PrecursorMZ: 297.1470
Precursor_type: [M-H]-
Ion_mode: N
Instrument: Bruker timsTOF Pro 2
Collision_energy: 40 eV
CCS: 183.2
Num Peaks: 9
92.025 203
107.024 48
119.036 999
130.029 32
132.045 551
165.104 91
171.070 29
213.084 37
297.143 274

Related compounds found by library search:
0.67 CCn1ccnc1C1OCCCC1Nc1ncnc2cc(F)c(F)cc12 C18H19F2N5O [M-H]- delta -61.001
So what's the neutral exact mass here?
298.1542
Molecular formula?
C15H18N6O
Product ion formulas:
165.104 C9H13N2O-, 132.045 C8H6NO-, 119.036 C5H3N4-, 107.024 C5H3N2O-, 92.025 C4H2N3-
Determine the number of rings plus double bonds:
10
Notes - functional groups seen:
nitrile; pyrazole
Give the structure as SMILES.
Cn1cc(C2OCCCC2CNc2cnc(C#N)cn2)cn1
